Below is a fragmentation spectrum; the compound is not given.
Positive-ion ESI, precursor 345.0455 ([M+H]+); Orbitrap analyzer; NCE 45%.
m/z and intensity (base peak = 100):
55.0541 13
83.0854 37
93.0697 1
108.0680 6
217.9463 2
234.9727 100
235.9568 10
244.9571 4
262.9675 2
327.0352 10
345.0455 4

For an [M+H]+ ion, the uncharged species has mass 345.0455 - 1.0073 = 344.0382 Da.
The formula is C13H17IN2O (-1.0 ppm, RDBE 6).
Can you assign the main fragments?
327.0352 C13H16IN2+, loss of water (H2O)
244.9571 C7H6IN2+, loss of C6H12O
234.9727 C6H8IN2+, loss of C7H10O
108.0680 C6H8N2+, loss of C7H10IO
83.0854 C6H11+, loss of C7H7IN2O
55.0541 C4H7+, loss of C9H11IN2O
It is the C13H17IN2O compound drawn as Cc1nc(NC(=O)C2CCCCC2)ccc1I.
